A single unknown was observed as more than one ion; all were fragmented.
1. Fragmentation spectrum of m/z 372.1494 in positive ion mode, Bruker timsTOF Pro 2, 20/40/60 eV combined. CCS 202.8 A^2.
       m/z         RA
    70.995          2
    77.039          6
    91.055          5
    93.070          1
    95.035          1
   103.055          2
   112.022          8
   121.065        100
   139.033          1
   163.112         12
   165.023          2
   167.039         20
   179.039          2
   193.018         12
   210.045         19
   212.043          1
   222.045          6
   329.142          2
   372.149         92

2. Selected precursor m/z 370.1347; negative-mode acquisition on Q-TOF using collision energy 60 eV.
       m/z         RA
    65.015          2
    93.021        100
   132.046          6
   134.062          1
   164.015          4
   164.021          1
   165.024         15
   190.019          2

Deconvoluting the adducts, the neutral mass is 371.1421 from 372.1494 as [M+H]+, 371.1420 from 370.1347 as [M-H]-.
- Best-fit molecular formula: C18H21N5O2S
- Determine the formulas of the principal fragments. from the [M-H]- precursor, 165.024 C6H5N4S-; 132.046 C8H6NO-
- Elucidated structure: CCCOc1ccc(CNC(=O)c2sc(-c3nnc[nH]3)nc2C)c(C)c1
